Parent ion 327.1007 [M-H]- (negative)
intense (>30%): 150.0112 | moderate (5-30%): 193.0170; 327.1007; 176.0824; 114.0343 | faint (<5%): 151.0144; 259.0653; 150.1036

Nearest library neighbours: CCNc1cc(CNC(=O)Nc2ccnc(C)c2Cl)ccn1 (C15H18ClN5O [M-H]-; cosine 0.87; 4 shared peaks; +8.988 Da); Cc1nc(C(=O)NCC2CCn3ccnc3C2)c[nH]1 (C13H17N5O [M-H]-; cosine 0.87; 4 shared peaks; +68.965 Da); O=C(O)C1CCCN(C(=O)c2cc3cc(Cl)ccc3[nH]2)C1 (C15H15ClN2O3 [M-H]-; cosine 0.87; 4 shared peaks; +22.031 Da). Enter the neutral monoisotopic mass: 328.1091. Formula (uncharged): C17H17ClN4O. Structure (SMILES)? O=C(c1cc2cc(Cl)ccc2[nH]1)N1CCCCC1c1ncc[nH]1. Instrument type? Bruker timsTOF Pro 2. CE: 40 eV. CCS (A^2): 176.8.
